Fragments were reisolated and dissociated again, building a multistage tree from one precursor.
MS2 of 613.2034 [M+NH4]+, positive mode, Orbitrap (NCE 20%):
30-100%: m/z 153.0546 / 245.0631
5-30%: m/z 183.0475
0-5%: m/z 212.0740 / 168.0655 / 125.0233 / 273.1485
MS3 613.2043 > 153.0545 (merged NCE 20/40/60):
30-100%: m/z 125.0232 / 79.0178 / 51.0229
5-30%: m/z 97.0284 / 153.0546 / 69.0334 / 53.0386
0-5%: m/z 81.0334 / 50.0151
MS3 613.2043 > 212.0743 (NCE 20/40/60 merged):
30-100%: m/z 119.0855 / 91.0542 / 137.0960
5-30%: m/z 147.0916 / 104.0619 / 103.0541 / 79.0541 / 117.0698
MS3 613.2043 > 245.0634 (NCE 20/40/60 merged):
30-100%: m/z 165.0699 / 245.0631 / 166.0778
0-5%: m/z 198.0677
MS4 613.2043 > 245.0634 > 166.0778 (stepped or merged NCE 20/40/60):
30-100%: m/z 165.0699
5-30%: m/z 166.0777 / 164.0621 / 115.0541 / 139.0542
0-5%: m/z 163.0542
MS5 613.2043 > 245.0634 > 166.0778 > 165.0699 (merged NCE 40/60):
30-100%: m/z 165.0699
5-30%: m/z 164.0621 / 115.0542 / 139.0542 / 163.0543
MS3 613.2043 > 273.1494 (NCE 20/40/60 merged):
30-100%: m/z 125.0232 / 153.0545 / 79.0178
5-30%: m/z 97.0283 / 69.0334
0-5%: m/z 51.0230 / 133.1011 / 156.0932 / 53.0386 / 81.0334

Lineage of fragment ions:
C31H37N2O7S2+ -(C23H28N2O4S2)-> C8H9O3+
C31H37N2O7S2+ -(C21H23NO5S)-> C10H14NO2S+
C31H37N2O7S2+ -(C17H24N2O5S)-> C14H13O2S+ -(CH3O2S)-> C13H10+ -(H)-> C13H9+
Formula: C31H33NO7S2
Class: Benzenoids > Benzene and substituted derivatives > Biphenyls and derivatives
Smiles: CCOC(=O)c1ccc(CN(Cc2ccc(-c3cccc(S(C)(=O)=O)c3)cc2)S(=O)(=O)c2c(C)cc(C)cc2C)o1
